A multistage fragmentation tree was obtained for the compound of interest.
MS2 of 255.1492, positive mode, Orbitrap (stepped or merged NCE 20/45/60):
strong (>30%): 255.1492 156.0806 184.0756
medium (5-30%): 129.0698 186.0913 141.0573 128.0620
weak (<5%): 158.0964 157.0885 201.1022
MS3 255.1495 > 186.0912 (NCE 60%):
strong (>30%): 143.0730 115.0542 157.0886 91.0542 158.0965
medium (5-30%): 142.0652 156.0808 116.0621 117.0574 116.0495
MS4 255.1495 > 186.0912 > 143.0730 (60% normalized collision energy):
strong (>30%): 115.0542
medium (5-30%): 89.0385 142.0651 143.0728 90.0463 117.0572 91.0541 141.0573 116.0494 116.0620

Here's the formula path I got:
C16H19N2O+ -(C4H7N)-> C12H12NO+ -(C2H3O)-> C10H9N+
ADDUCT	[M+H]+
FORMULA	C16H18N2O
SMILES	Cc1ccc2nc(C)c(C(=O)NCC3CC3)cc2c1
